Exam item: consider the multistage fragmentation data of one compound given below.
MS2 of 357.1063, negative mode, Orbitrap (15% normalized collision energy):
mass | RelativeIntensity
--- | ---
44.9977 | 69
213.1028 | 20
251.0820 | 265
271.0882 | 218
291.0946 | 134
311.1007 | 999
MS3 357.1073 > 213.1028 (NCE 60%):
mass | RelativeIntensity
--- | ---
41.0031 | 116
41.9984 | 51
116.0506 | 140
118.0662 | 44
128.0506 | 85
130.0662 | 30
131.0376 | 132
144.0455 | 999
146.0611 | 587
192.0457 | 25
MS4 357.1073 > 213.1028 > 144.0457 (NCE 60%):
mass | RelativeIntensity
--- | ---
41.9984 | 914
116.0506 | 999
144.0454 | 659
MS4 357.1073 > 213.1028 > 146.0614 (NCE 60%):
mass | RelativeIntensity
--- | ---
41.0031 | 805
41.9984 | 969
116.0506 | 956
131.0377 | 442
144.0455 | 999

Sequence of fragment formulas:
C16H16F3N2O4- -(C3H3F3O3)-> C13H13N2O- -(C4H7N)-> C9H6NO-
C16H16F3N2O4- -(C3H3F3O3)-> C13H13N2O- -(C4H5N)-> C9H8NO-
ADDUCT: [M+HCOO]-
FORMULA: C15H15F3N2O2
SMILES: c1cccc2c1CC(C(=O)NCCCC#N)C(C(F)(F)F)O2
